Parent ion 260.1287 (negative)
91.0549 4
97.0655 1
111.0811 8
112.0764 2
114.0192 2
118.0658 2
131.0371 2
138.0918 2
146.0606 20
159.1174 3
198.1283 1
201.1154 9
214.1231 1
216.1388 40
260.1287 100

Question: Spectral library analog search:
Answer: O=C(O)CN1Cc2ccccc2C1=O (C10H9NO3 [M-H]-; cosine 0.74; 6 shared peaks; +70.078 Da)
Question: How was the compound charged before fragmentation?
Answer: [M-H]-
Question: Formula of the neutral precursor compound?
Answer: C15H19NO3
Question: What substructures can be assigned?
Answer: carboxylic acid; amide; benzene ring
Question: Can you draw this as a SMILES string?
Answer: O=C(O)CN(C)C(=O)C1(c2ccccc2)CCCC1
Question: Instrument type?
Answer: Orbitrap ID-X
Question: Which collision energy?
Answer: merged NCE 20/30/60
